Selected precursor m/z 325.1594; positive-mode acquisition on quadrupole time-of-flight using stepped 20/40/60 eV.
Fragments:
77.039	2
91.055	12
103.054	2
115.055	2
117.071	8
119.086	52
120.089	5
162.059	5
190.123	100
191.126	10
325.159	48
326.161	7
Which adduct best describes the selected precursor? [M+H]+. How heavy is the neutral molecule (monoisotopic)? 324.1508. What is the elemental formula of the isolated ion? C16H25N2O3S+. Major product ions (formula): 190.123 C12H16NO+, 162.059 C6H12NO2S+, 119.086 C9H11+, 117.071 C9H9+, 91.055 C7H7+. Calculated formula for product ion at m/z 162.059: C6H12NO2S+. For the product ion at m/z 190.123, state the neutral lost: C4H9NO2S. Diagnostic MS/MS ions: 91.055 = benzyl/tropylium. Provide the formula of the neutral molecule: C16H24N2O3S. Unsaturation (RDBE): 6. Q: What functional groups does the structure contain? amide, tertiary amine, benzene ring. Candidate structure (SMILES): CCc1ccccc1CC(=O)NCCN1CCS(=O)(=O)CC1.
